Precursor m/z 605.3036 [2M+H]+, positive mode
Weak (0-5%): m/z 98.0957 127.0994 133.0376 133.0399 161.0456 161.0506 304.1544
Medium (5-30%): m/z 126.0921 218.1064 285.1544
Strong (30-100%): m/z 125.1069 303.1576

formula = C14H18N6O2
fragments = 303.1576 C14H19N6O2+, 126.0921 C7H12NO+, 125.1069 C7H13N2+
smiles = CC(CN1CCCC1=O)NC(=O)c1cnc2c(c1)nnn2C
name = 3-methyl-N-[1-(2-oxopyrrolidin-1-yl)propan-2-yl]-3H-[1,2,3]triazolo[4,5-b]pyridine-6-carboxamide
instrument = Bruker timsTOF Pro 2
collision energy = 40 eV
ccs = 224.4
